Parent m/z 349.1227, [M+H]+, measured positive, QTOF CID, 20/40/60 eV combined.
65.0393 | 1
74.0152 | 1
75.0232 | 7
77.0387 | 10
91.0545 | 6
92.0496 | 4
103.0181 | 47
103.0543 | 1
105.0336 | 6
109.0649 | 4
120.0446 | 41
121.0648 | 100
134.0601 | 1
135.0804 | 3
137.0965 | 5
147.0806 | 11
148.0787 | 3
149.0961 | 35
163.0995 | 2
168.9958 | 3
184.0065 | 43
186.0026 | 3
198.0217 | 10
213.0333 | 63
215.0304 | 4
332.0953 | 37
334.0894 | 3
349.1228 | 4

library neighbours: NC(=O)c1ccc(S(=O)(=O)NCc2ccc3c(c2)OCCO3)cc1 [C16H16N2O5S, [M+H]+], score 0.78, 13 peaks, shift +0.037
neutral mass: 348.1144
formula: C17H20N2O4S
rdbe: 9
groups: amide; sulfonamide; benzene ring
smiles: CCOc1ccc(CNS(=O)(=O)c2ccc(C(N)=O)cc2)cc1C
